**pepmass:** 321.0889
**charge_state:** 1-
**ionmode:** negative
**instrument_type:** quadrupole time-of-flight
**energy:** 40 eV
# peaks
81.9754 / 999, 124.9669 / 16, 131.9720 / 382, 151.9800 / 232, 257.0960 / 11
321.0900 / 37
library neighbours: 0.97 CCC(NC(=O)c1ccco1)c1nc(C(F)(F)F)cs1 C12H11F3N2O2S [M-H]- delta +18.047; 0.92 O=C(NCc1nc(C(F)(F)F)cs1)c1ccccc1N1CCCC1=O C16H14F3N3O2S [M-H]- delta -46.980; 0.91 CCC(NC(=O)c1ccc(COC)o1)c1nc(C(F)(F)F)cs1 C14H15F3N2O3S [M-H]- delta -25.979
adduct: [M-H]-
neutral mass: 322.0963
formula: C13H17F3N2O2S
fragments: 151.9800 C4HF3NS-; 131.9720 C4F2NS-; 81.9754 C3NS-
groups: amide, thiazole, trifluoromethyl
smiles: CC(C(=O)NCc1nc(C(F)(F)F)cs1)C1CCOCC1
name: 2-(oxan-4-yl)-N-{[4-(trifluoromethyl)-1,3-thiazol-2-yl]methyl}propanamide
